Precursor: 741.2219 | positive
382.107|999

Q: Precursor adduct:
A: [2M+Na]+
Q: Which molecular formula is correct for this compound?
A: C19H18FNO5
Q: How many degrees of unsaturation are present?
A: 11
Q: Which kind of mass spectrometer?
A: Bruker timsTOF Pro 2
Q: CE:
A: 40 eV
Q: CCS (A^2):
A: 266.9
